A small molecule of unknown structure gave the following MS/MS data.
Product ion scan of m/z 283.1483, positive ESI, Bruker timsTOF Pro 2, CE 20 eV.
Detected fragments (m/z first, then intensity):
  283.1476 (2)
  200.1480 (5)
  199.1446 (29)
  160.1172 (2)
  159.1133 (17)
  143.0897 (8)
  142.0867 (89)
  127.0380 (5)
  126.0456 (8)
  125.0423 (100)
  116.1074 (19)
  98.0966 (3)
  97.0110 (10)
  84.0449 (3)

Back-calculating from [M+H]+, 283.1483 - 1.0073 yields a neutral mass of 282.1410 Da.
Candidates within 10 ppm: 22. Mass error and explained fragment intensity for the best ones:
C11H23FN2O3S -1.1 ppm, 56%
C14H22N2O2S +2.9 ppm, 93%
C11H20F2N2O4 +6.8 ppm, 54%
C7H19FN8OS +8.4 ppm, 45%
C9H20F2N6S -9.9 ppm, 40%
Fragment-based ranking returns C14H22N2O2S; error = +2.9 ppm, RDBE = 5.
Product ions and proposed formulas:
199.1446 C10H19N2O2+, loss of C4H4S
159.1133 C7H15N2O2+, loss of C7H8S
142.0867 C7H12NO2+, loss of C7H11NS
125.0423 C7H9S+, loss of C7H14N2O2
116.1074 C6H14NO+, loss of C8H9NOS
Fragment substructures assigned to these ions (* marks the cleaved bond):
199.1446 *C(CC)NC(=O)N1CC(C)OC(C)C1
159.1133 *NC(=O)N1CC(C)OC(C)C1
142.0867 *C(=O)N1CC(C)OC(C)C1
125.0423 *C(CC)c1cccs1
Compound: CCC(NC(=O)N1CC(C)OC(C)C1)c1cccs1; Formula: C14H22N2O2S
